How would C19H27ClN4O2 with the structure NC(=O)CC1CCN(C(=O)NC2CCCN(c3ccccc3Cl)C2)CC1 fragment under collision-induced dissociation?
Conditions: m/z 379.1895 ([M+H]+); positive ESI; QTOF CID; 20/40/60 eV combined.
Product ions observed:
379.1901 (17), 237.0797 (100), 194.0743 (56), 166.0429 (8), 143.1191 (9), 138.0112 (9), 126.0921 (5), 82.0659 (4)
